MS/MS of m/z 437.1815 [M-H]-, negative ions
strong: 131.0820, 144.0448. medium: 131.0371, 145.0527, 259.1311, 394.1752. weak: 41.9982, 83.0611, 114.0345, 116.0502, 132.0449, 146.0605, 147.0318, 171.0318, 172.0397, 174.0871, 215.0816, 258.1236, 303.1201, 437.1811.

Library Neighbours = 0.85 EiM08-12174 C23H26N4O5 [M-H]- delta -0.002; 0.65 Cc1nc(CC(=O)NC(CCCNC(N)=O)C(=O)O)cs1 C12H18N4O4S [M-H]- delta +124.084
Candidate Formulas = C11H32ClFN10OS2 (+3.0 ppm), C26H28ClFN2O (+3.1 ppm), C19H36ClN2O3PS (+3.4 ppm), C23H26N4O5 (-3.5 ppm); 87 CHNOPSFCl formulas within 5 ppm
Formula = C23H26N4O5
Neutral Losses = CHNO (isocyanic acid) to 394.1752
Smiles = NC(=O)NCCCC(NC(=O)Cn1ccc2cc(OCc3ccccc3)ccc21)C(=O)O
Name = EiM08-11065
Instrument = Orbitrap ID-X, MSn scans merged into one pseudo-MS2
Collision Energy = stepped or merged NCE 20/30/40/60
